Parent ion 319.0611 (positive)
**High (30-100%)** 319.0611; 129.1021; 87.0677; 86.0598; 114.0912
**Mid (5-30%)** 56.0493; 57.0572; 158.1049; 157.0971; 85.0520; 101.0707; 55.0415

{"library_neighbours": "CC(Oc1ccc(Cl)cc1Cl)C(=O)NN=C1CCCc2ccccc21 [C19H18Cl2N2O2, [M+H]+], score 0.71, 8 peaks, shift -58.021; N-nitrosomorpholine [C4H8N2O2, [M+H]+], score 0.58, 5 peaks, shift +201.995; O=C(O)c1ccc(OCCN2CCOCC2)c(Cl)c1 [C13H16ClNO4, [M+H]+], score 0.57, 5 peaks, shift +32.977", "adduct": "[M+H]+", "formula": "C13H16Cl2N2O3", "fragments": "158.1049 C7H14N2O2+, 157.0971 C7H13N2O2+, 129.1021 C6H13N2O+, 87.0677 C4H9NO+, 86.0598 C4H8NO+, 85.0520 C4H7NO+, 57.0572 C3H7N+, 56.0493 C3H6N+", "smiles": "CC(Oc1ccc(Cl)cc1Cl)C(=O)NN1CCOCC1", "instrument": "Orbitrap ID-X, MSn scans merged into one pseudo-MS2", "collision_energy": "stepped or merged NCE 20/30/40/60"}
